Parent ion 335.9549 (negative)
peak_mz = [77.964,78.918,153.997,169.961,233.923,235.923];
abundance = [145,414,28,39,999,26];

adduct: [M-H]-
formula: C10H12BrNO5S
fragments: 233.923 C6H5BrNO2S-, 78.918 Br-, 77.964 NO2S-
diagnostic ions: 78.918 = bromide
rdbe: 5
smiles: O=S(=O)(NCC(C)(O)C(=O)O)c1ccccc1Br
instrument: Bruker timsTOF Pro 2
collision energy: 40 eV
ccs: 159.7
